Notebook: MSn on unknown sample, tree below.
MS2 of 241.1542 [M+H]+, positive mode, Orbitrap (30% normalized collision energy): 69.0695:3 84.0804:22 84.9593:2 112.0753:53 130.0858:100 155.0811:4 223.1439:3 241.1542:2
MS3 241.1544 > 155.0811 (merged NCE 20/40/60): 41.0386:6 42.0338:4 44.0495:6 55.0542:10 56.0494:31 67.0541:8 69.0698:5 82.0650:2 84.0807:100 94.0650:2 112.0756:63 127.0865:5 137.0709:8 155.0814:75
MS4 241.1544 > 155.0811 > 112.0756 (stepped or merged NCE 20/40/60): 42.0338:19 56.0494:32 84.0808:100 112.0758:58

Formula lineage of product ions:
C12H21N2O3+ -(C5H10O)-> C7H11N2O2+ -(CHNO)-> C6H10NO+
Formula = C12H20N2O3
Smiles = O=C(O)C1CCCN(C(=O)NC2CCCC2)C1
